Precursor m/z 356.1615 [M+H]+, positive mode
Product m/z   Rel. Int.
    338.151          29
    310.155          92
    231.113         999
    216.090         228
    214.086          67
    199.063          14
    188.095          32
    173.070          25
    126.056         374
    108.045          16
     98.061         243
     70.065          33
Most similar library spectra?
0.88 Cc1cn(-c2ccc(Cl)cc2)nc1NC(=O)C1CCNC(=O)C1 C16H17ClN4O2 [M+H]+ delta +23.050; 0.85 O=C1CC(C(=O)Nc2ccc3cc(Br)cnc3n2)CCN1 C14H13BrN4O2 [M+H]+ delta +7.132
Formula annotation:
C19H21N3O4
Annotate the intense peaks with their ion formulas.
231.113 C13H15N2O2+; 126.056 C6H8NO2+; 98.061 C5H8NO+
Functional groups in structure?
amide; lactam; methoxy; benzene ring; pyridine
Identify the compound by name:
N-[6-(3,5-dimethoxyphenyl)pyridin-2-yl]-2-oxopiperidine-4-carboxamide
Best-matching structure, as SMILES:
COc1cc(OC)cc(-c2cccc(NC(=O)C3CCNC(=O)C3)n2)c1
Instrument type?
Bruker timsTOF Pro 2
Collision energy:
40 eV
CCS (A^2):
188.6
